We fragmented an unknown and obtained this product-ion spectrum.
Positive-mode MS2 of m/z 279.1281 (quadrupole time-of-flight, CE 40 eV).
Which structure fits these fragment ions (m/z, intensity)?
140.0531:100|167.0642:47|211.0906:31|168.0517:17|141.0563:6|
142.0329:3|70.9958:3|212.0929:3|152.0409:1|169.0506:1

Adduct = [M+H]+
Formula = C13H18N4OS
Smiles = CC(C)c1nc(CC(=O)NCCn2ccnc2)cs1
Name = N-[2-(1H-imidazol-1-yl)ethyl]-2-[2-(propan-2-yl)-1,3-thiazol-4-yl]acetamide
